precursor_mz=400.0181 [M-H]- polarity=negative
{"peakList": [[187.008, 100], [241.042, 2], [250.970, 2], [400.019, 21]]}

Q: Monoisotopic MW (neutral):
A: 401.0255
Q: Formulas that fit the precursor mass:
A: C17H17Cl2NO4S (-0.4 ppm), C15H13ClF5NO2S (-5.5 ppm), C11H15ClF2N5O3PS (-9.0 ppm), C21H11N3O2S2 (-9.7 ppm); 221 CHNOPSFCl formulas within 10 ppm
Q: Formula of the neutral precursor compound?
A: C17H17Cl2NO4S
Q: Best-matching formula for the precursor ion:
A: C17H16Cl2NO4S-
Q: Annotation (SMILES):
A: COc1ccccc1NC(=O)C(C)S(=O)(=O)Cc1ccc(Cl)c(Cl)c1
Q: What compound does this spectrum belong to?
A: 2-[(3,4-dichlorophenyl)methanesulfonyl]-N-(2-methoxyphenyl)propanamide
Q: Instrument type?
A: Bruker timsTOF Pro 2
Q: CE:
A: 20 eV
Q: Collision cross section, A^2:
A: 187.3
